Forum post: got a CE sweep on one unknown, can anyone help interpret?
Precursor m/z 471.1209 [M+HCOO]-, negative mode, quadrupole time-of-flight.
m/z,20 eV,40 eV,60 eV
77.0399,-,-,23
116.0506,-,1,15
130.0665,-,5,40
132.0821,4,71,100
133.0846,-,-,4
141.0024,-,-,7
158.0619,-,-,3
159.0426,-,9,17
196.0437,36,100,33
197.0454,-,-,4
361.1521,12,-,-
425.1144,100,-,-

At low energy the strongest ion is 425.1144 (C20H20F3N2O3S-), but at high energy 132.0821 (C9H10N-) outgrows it.
Q: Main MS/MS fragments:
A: 425.1144 C20H20F3N2O3S-; 361.1521 C20H20F3N2O-; 196.0437 C9H10NO2S-; 159.0426 C8H6F3-; 132.0821 C9H10N-; 130.0665 C9H8N-; 116.0506 C8H6N-; 77.0399 C6H5-
Q: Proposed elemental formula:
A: C20H21F3N2O3S
Q: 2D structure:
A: CC(Cc1ccc(C(F)(F)F)cc1)NC(=O)N1CCS(=O)(=O)c2ccccc2C1
